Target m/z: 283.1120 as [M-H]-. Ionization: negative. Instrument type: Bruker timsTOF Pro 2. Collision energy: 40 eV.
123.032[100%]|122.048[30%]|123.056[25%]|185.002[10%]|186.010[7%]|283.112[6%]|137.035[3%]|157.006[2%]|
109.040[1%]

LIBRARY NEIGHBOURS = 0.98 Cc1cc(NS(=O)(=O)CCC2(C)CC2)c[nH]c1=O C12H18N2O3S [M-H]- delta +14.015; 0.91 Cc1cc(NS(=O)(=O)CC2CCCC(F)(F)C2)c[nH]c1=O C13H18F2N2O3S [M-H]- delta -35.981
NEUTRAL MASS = 284.1195
CANDIDATE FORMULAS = C13H20N2O3S (-0.7 ppm), C13H17FN2O4 (+7.2 ppm), C9H22ClN4O2P (+8.4 ppm); 30 CHNOPSFCl formulas within 10 ppm
FORMULA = C13H20N2O3S
FRAGMENTS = 186.010 C6H6N2O3S-, 185.002 C6H5N2O3S-, 123.056 C6H7N2O-, 122.048 C6H6N2O-
SMILES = Cc1cc(NS(=O)(=O)CCC2CCCC2)c[nH]c1=O
